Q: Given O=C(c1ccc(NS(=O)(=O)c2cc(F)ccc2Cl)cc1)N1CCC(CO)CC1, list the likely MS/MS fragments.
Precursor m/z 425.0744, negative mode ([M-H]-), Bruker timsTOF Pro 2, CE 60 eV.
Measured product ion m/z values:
183.050: 100%
233.131: 85%
203.119: 34% C12H15N2O-
147.057: 29%
325.136: 25%
135.057: 23% C7H7N2O-
219.026: 22%
215.120: 19%
92.050: 17% C6H6N-
231.115: 14%
293.111: 13%
361.113: 10%
144.986: 8%
232.121: 8% C13H16N2O2-
239.062: 6%
108.025: 4%
135.035: 3%
282.988: 3%
247.011: 3%
77.966: 2% NO2S-
Ion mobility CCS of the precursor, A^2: 201.9
